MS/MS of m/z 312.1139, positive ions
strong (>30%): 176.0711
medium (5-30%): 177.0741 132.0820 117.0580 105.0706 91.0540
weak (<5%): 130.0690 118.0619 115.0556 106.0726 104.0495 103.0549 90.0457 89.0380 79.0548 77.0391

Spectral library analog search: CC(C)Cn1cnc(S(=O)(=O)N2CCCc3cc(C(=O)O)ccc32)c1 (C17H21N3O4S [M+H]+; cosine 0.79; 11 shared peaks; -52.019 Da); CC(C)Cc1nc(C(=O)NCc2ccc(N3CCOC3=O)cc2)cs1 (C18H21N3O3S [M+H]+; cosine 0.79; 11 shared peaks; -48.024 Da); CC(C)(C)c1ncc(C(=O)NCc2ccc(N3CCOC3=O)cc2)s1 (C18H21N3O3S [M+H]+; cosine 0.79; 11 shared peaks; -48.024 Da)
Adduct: [M+H]+
Neutral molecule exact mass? 311.1070
Anyone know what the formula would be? C17H14FN3O2
Sum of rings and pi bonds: 12
Annotation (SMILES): N#Cc1c(F)cccc1NCc1cccc(N2CCOC2=O)c1
Instrument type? Bruker timsTOF Pro 2
Collision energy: stepped 20/40/60 eV
Collision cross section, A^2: 164.3
